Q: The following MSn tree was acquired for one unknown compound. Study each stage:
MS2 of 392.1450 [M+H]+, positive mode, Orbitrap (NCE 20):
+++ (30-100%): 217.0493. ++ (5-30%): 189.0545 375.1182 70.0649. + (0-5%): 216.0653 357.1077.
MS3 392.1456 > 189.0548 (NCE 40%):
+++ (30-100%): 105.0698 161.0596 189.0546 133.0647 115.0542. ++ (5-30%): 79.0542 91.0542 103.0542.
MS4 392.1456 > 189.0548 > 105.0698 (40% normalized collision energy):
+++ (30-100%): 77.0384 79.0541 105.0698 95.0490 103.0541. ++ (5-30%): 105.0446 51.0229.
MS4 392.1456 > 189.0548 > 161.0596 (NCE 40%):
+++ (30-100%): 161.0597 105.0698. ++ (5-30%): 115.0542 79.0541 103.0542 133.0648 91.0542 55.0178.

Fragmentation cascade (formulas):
C18H22N3O7+ -(C7H13N3O4)-> C11H9O3+ -(CO)-> C10H9O2+
formula: C18H21N3O7
class: Amino acids, peptides, and analogues
smiles: Cc1c(CC(=O)NC(CCCNC(N)=O)C(=O)O)c(=O)oc2cc(O)ccc12
name: EiM07-20341
